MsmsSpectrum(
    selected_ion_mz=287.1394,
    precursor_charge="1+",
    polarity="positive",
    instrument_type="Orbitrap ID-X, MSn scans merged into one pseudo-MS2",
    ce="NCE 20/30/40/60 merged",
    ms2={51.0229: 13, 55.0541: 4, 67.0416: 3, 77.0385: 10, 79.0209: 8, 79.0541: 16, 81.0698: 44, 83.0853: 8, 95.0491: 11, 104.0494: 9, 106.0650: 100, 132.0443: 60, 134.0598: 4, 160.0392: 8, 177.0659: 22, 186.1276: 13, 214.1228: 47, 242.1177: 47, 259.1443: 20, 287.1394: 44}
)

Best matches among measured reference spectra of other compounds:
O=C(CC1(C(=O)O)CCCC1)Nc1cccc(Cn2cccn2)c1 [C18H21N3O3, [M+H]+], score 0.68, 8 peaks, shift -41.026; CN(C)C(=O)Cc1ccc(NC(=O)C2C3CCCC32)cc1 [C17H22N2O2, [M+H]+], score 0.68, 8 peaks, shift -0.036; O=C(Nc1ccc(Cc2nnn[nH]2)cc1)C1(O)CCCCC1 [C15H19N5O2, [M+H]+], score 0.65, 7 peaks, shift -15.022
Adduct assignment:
[M+H-H2O]+
What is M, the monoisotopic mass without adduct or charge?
304.1423
Which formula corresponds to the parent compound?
C16H20N2O4
Major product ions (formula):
214.1228 C14H16NO+; 132.0443 C8H6NO+; 106.0650 C7H8N+
Assigned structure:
NC(=O)Cc1ccc(NC(=O)C2CCCC(C(=O)O)C2)cc1
